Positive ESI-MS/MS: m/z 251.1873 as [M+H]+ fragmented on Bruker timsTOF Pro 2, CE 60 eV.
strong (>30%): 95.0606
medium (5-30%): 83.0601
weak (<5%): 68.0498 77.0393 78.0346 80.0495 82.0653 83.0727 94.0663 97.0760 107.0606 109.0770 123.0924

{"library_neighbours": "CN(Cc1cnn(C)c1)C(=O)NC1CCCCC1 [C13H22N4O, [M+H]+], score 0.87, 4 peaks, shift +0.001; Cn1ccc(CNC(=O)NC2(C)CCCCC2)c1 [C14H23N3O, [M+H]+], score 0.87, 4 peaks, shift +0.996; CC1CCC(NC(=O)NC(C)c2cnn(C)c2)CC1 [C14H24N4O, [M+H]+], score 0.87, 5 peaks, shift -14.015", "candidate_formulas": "C10H23FN4O2 (-1.9 ppm), C13H22N4O (+2.6 ppm), C12H26O5 (+8.0 ppm); 5 CHNOPSFCl formulas within 10 ppm", "formula": "C13H22N4O", "smiles": "Cc1[nH]ncc1CCCNC(=O)NC1CCCC1"}
